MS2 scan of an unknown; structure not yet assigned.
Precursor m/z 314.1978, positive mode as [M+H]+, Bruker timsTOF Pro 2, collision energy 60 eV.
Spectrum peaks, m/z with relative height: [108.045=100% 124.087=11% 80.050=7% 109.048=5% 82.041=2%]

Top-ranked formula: C17H23N5O. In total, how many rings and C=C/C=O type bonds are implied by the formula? 9. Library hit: 1-(1-methyl-1H-pyrrole-3-carbonyl)-2-{5H,6H,7H,8H-[1,2,4]triazolo[4,3-a]pyridin-3-yl}piperidine. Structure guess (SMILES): Cn1ccc(C(=O)N2CCCCC2c2nnc3n2CCCC3)c1.
